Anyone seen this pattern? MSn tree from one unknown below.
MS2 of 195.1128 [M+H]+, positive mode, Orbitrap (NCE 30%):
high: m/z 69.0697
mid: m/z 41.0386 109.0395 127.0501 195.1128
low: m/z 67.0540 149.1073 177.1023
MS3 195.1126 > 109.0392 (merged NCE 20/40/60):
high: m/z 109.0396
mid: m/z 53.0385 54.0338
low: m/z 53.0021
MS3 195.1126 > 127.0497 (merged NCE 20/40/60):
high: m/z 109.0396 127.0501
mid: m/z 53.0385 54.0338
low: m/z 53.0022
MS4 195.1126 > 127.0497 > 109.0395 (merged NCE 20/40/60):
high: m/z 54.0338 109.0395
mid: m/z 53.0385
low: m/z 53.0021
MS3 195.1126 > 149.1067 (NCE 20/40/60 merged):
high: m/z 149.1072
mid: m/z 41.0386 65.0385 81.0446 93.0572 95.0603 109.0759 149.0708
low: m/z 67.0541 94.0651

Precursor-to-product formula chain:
C10H15N2O2+ -(C5H10O)-> C5H5N2O+
C10H15N2O2+ -(C5H8)-> C5H7N2O2+ -(H2O)-> C5H5N2O+
C10H15N2O2+ -(CH2O2)-> C9H13N2+
- Empirical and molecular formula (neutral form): C10H14N2O2
- Give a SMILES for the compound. Cc1cc(C(=O)O)nn1C(C)C1CC1
